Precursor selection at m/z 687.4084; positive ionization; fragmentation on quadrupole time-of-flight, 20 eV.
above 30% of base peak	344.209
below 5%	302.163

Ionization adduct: [2M+H]+. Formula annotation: C18H25N5O2. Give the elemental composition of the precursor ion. C36H51N10O4+. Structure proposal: CCn1cnnc1C1CCN(C(=O)c2ccc(OC(C)C)nc2)CC1.
